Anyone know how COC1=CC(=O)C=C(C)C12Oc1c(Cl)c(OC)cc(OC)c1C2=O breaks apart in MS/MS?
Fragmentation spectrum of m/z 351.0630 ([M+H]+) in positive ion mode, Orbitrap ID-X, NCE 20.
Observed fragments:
Tall, >30% at m/z 351.0631.
Medium, 5-30% at m/z 336.0399.
Short, <5% at m/z 320.0448.
